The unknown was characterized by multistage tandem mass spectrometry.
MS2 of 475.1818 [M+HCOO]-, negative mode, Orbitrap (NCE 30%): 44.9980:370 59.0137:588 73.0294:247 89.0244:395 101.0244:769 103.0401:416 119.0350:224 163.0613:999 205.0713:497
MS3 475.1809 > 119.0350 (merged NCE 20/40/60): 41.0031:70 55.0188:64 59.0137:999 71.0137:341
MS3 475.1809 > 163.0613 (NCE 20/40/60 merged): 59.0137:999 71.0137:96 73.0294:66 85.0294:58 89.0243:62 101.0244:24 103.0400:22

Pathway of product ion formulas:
C21H31O12- -(C17H24O8)-> C4H7O4-
C21H31O12- -(C15H20O7)-> C6H11O5-
Which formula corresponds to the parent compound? C20H30O10. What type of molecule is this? Organooxygen compounds / Carbohydrates and carbohydrate conjugates. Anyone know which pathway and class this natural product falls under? Shikimates and Phenylpropanoids > Phenylethanoids (C6-C2). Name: 2-Phenylethyl D-rutinoside. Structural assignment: CC1OC(OCC2OC(OCCc3ccccc3)C(O)C(O)C2O)C(O)C(O)C1O. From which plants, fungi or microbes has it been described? Atractylodes lancea, Atractylodes japonica.
